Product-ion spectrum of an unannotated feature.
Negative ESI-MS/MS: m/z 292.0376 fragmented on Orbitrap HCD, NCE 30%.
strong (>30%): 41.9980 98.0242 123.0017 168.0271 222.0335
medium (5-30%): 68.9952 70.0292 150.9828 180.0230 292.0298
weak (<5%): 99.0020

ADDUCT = [M-H]-
FORMULA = C10H10F3N3O2S
SMILES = CC(O)(CNC(=O)c1csc2cncn12)C(F)(F)F
